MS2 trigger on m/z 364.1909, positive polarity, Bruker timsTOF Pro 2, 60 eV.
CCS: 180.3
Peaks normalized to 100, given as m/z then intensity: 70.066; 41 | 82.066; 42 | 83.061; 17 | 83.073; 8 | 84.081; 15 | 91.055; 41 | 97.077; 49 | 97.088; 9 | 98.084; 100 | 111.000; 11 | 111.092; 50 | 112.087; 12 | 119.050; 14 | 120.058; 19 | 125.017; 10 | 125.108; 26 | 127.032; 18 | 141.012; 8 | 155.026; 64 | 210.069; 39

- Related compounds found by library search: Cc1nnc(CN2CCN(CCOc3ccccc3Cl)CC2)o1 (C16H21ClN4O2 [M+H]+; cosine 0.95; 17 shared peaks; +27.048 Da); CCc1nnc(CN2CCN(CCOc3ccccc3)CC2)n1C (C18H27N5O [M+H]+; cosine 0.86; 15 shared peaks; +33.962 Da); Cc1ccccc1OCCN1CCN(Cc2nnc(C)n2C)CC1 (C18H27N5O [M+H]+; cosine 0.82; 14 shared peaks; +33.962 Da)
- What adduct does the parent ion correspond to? [M+H]+
- Mass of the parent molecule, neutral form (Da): 363.1826
- Candidate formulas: C15H26F5NO3 (+0.9 ppm), C15H29N3O5S (+2.3 ppm), C20H26FNO4 (-2.7 ppm), C18H26ClN5O (+2.9 ppm), C21H24F3NO (+7.2 ppm); 47 CHNOPSFCl formulas within 10 ppm
- Molecular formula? C18H26ClN5O
- Resolved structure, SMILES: CCn1c(C)nnc1CN1CCN(CCOc2ccccc2Cl)CC1
